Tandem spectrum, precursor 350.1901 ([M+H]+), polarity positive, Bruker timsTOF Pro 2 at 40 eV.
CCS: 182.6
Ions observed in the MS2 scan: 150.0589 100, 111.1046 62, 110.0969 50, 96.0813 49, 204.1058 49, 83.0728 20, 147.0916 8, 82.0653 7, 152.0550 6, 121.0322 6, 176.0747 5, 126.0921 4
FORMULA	C18H27N3O2S
SMILES	CCc1nc2ccccc2n1C1CCN(CCS(=O)(=O)CC)CC1
